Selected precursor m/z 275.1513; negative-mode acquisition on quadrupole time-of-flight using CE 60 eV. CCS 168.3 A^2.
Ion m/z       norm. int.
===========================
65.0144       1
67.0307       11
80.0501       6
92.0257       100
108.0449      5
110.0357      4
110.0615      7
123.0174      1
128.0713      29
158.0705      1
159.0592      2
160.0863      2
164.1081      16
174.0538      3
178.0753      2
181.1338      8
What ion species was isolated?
[M-H]-
Elemental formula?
C14H20N4O2
Does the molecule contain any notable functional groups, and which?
amide; pyrazole
Output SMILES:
O=C(NC1(C(=O)NCC2CC2)CCCC1)c1cc[nH]n1
